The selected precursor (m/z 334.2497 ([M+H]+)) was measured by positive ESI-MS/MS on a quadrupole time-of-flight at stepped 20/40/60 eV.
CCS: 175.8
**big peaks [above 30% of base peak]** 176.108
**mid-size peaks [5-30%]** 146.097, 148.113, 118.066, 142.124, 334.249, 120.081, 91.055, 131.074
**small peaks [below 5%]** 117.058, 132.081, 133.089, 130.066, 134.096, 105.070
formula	C19H31N3O2
smiles	OCCN1CCC(CNCc2ccccc2N2CCOCC2)CC1
